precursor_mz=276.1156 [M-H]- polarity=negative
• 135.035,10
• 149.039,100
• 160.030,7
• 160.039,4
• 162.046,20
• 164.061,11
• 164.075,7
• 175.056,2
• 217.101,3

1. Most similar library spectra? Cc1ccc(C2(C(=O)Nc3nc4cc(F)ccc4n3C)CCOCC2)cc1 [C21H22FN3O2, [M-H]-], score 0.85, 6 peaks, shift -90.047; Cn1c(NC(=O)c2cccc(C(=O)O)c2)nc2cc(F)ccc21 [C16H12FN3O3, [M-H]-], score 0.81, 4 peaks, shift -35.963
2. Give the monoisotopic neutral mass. 277.1227
3. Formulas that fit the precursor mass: C14H16FN3O2 (+0.8 ppm), C9H17ClFN7 (+3.9 ppm), C14H19N3OS (-7.2 ppm), C9H19N5O3S (+7.3 ppm); 18 CHNOPSFCl formulas within 10 ppm
4. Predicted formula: C14H16FN3O2
5. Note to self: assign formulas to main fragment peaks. 164.061 C8H7FN3-; 162.046 C8H5FN3-; 160.030 C8H3FN3-; 135.035 C7H4FN2-
6. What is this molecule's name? 1-(4-fluoro-1-methyl-1H-1,3-benzodiazol-2-yl)piperidine-3-carboxylic acid
7. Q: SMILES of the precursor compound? Cn1c(N2CCCC(C(=O)O)C2)nc2c(F)cccc21
8. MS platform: Bruker timsTOF Pro 2
9. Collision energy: 60 eV
10. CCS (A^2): 166.6
